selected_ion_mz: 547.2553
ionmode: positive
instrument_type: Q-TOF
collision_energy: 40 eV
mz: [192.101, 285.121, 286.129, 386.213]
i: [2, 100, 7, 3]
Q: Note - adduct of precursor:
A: [2M+Na]+
Q: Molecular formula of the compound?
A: C14H18N2O3
Q: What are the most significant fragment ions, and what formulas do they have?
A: 285.121 C14H18N2NaO3+
Q: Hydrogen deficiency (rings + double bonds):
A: 7
Q: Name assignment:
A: methyl 3-(1H-pyrrole-2-amido)bicyclo[2.2.1]heptane-2-carboxylate
Q: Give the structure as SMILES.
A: COC(=O)C1C2CCC(C2)C1NC(=O)c1ccc[nH]1
